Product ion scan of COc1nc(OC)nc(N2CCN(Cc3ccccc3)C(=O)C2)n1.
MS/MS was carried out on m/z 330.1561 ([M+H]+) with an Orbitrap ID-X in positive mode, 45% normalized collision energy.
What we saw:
MZ RelativeIntensity annotation
91.0541 100 C7H7+
105.0697 41 C8H9+
110.0711 2
112.0868 2
118.0650 2 C8H8N+
169.0719 13 C6H9N4O2+
183.0876 7 C7H11N4O2+
197.1031 5 C8H13N4O2+
202.1338 33
224.0777 3 C8H10N5O3+
230.1288 11
330.1556 38 C16H20N5O3+
